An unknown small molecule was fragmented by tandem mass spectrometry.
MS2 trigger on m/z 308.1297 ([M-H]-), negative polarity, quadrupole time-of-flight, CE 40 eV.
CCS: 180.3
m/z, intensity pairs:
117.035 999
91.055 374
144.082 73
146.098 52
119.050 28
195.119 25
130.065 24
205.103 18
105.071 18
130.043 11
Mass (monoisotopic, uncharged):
309.1365
What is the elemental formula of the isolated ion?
C19H18NO3-
Annotated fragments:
146.098 C10H12N-, 144.082 C10H10N-, 117.035 C8H5O-, 91.055 C7H7-
Peak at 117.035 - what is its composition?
C8H5O-
Seeing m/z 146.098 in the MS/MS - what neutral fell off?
C9H6O3
Q: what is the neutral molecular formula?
C19H19NO3
What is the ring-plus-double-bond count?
11
Q: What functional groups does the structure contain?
carboxylic acid, amide, benzene ring
Tentative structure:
c1ccc(C(=O)O)cc1CC(=O)N1Cc2ccccc2CC1C
Record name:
3-[2-(3-methyl-1,2,3,4-tetrahydroisoquinolin-2-yl)-2-oxoethyl]benzoic acid
